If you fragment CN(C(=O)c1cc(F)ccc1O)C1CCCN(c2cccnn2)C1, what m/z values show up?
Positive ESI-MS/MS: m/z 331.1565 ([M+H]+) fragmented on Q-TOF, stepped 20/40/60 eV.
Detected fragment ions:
strong (>30%): 162.103 193.146 331.157 [C17H20FN4O2+]
medium (5-30%): 108.056 [C5H6N3+] 120.056 134.072 139.020 [C7H4FO2+]
weak (<5%): 81.045 107.061 [C6H7N2+]
CCS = 174.9
